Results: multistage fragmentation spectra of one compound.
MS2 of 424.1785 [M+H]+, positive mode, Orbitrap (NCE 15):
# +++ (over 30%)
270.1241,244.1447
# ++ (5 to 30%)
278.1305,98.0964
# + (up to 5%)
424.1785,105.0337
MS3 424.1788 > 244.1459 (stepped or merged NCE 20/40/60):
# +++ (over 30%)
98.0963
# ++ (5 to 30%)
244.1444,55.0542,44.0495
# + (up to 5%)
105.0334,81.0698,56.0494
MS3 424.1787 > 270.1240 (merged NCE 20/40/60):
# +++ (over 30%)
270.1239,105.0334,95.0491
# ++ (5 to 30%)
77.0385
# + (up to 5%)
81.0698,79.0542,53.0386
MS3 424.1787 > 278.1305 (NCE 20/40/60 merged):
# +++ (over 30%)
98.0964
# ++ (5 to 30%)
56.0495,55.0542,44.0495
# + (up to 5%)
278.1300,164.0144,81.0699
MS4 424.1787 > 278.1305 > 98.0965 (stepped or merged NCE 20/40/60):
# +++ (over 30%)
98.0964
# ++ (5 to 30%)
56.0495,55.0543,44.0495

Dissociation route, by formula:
C22H23FN5O3+ -(C7H7FN2O)-> C15H16N3O2+
C22H23FN5O3+ -(C8H6N2O)-> C14H17FN3O2+ -(C8H5FN2O2)-> C6H12N+
FORMULA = C22H22FN5O3
SMILES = NC(=O)c1cc(NC(=O)N2CCCCCC2c2noc(-c3ccccc3)n2)ccc1F
